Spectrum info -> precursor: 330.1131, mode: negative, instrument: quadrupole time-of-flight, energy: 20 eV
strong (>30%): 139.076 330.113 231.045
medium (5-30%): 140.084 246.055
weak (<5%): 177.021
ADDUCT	[M-H]-
CANDIDATE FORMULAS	C16H18ClN5O (+1.2 ppm), C13H19ClFN5O2 (-2.3 ppm), C16H20F3NOS (-4.2 ppm), C16H23ClFNOS (+9.3 ppm); 61 CHNOPSFCl formulas within 10 ppm
FORMULA	C16H18ClN5O
PRECURSOR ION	C16H17ClN5O-
RDBE	10
SMILES	CCCCc1nnc(NCc2cnn(-c3ccc(Cl)cc3)c2)o1
